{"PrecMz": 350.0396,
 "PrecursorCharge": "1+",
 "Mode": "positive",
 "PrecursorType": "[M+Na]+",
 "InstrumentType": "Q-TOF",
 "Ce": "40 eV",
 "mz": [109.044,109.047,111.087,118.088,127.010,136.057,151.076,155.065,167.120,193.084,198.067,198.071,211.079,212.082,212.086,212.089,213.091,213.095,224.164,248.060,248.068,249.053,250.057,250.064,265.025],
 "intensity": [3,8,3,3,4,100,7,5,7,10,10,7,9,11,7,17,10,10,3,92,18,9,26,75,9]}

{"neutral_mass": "327.0496", "formula": "C15H15ClFNO2S", "precursor_ion": "C15H15ClFNNaO2S+", "fragments": "213.095 C14H12FN+; 212.086 C14H11FN+; 198.071 C13H9FN+; 136.057 C8H7FN+; 109.044 C7H6F+", "smiles": "CS(=O)(=O)Cc1cc(F)ccc1NCc1ccccc1Cl"}
